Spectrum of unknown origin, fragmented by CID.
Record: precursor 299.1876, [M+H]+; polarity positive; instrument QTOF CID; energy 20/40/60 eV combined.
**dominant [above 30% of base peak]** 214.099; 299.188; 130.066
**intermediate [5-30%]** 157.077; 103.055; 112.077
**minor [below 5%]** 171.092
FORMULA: C17H22N4O
GROUPS: urea, benzene ring, piperidine, imidazole
SMILES: C(NC(=O)N1CCCCC1)c1ccccc1-n1ccnc1C
